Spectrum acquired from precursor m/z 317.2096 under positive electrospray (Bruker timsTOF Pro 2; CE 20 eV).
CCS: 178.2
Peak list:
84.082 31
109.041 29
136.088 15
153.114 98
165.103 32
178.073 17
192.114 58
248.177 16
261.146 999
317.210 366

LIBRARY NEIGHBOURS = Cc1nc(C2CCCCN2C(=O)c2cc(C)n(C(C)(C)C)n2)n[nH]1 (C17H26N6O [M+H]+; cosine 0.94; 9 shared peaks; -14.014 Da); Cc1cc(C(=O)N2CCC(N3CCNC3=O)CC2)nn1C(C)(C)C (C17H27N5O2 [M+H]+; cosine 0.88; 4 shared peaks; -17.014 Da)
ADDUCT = [M+H]+
FORMULA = C16H24N6O
SMILES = Cc1cc(C(=O)N2CCCCC2c2nc[nH]n2)nn1C(C)(C)C
